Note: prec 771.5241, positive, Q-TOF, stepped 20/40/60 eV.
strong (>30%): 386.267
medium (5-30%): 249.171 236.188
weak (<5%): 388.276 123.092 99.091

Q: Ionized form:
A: [2M+H]+
Q: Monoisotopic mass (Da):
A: 385.2590
Q: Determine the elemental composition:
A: C20H31N7O
Q: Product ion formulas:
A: 386.267 C20H32N7O+, 249.171 C13H21N4O+, 236.188 C12H22N5+
Q: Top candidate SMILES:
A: C(=O)(Cc1c(C)nn(C)c1C)N1CCN(Cc2nnc3n2CCCCC3)CC1
